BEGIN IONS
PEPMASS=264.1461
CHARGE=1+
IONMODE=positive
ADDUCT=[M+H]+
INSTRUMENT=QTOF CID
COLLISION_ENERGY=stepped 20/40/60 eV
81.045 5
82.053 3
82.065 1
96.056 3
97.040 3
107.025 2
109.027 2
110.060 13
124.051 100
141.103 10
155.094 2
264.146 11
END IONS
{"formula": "C12H17N5O2", "smiles": "Cc1noc(C)c1CN(C)C(=O)Nc1cnn(C)c1", "name": "3-[(3,5-dimethyl-1,2-oxazol-4-yl)methyl]-3-methyl-1-(1-methyl-1H-pyrazol-4-yl)urea"}
